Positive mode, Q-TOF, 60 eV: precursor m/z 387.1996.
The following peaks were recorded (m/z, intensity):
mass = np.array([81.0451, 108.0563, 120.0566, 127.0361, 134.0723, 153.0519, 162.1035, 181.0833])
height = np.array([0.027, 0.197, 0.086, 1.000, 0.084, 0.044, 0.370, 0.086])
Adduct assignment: [M+H]+. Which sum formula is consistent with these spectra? C21H24F2N4O. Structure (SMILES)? O=C(NCC1CCCN1c1cccnn1)C1(c2cc(F)cc(F)c2)CCCC1.
